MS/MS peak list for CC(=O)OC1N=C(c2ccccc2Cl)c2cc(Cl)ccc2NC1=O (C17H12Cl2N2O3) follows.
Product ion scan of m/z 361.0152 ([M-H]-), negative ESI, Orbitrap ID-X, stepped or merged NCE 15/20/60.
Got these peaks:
41.9979 13
59.0131 20
86.0239 21
102.0342 9
283.0264 8
297.0423 100
300.9923 14
333.0195 8
